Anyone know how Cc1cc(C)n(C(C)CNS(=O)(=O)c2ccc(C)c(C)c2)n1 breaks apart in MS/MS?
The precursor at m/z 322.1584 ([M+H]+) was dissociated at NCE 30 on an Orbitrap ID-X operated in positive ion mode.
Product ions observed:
strong (>30%): 322.1582 169.0317 97.0759
medium (5-30%): 226.0896 151.1102 133.0758 123.0803 105.0698
weak (<5%): 144.0444 137.1072 56.0494
